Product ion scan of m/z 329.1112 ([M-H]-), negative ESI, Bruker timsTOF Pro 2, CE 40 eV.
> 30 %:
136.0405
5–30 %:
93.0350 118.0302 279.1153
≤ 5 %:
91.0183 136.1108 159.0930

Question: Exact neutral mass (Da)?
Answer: 330.1180
Question: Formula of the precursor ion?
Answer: C18H15F2N2O2-
Question: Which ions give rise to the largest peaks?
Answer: 279.1153 C17H15N2O2-; 159.0930 C10H11N2-; 136.0405 C7H6NO2-; 118.0302 C7H4NO-; 93.0350 C6H5O-
Question: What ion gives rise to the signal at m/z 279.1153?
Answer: C17H15N2O2-
Question: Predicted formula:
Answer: C18H16F2N2O2
Question: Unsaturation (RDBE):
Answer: 11
Question: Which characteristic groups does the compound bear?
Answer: amide; benzene ring; indole
Question: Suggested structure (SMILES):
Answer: O=C(NCCc1c[nH]c2ccccc12)c1ccccc1OC(F)F
Question: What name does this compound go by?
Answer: 2-(difluoromethoxy)-N-[2-(1H-indol-3-yl)ethyl]benzamide
